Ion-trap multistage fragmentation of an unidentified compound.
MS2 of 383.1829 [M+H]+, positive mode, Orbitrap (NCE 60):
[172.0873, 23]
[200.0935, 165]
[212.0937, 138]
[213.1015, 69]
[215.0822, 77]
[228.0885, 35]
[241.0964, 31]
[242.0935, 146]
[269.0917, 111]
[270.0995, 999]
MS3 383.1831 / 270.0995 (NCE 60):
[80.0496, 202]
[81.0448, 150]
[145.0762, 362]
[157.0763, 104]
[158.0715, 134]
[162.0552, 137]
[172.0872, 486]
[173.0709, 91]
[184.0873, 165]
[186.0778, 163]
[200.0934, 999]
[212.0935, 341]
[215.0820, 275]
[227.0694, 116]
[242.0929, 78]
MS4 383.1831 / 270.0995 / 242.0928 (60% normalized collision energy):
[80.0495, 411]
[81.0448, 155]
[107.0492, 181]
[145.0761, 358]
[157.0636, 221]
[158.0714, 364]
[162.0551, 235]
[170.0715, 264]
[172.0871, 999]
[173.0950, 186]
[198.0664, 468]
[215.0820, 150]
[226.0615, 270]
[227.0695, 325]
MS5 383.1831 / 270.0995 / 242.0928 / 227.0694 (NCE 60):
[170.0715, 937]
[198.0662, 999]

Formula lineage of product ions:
C19H23N6O3+, minus C6H11NO gives C13H12N5O2+, minus N2 gives C13H12N3O2+, minus CH3 gives C12H9N3O2+
{"formula": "C19H22N6O3", "smiles": "CC(Oc1ccc2c(c1)OCCn1cc(-c3ncnn3C(C)C)nc1-2)C(N)=O"}
